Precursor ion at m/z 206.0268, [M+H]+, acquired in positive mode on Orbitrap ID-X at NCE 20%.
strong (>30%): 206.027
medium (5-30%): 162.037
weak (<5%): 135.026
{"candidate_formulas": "C10H7NO2S (-1.1 ppm), C4H6F3NO5 (-1.4 ppm), C8HF2N5 (-2.3 ppm), C5H8ClN5S (+3.1 ppm); 5 CHNOPSFCl formulas within 5 ppm", "formula": "C10H7NO2S", "fragments": "162.037 C9H8NS+", "smiles": "O=C(O)c1ccc(-c2cscn2)cc1"}
